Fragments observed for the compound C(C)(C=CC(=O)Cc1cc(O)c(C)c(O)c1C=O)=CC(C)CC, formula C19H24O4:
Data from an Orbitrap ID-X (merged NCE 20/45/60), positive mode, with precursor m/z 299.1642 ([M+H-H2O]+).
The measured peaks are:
55.0540	3
67.0539	3
105.0696	3
161.0593	3
189.0543	4
190.0622	2
213.0547	3
225.0907	4
227.0700	3
228.0780	5
240.0778	3
241.0857	4
243.1007	2
252.1140	3
255.1010	8
299.1639	100
